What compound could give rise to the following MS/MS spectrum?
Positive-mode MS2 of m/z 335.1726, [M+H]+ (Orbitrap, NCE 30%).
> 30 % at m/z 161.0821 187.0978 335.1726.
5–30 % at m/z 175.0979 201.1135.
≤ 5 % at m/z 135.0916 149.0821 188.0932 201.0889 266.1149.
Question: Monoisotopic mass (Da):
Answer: 334.1654
Question: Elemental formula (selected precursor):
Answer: C17H19N8+
Question: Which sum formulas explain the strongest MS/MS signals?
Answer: 187.0978 C10H11N4+; 175.0979 C9H11N4+; 161.0821 C8H9N4+
Question: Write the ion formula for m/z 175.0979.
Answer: C9H11N4+
Question: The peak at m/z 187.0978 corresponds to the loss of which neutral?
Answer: C7H8N4
Question: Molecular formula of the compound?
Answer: C17H18N8
Question: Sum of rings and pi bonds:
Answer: 13
Question: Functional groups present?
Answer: aniline nitrogen, piperazine, pyrazole, pyrimidine
Question: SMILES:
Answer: Cc1cc(N2CCN(c3ncnc4cc[nH]c34)CC2)n2nccc2n1
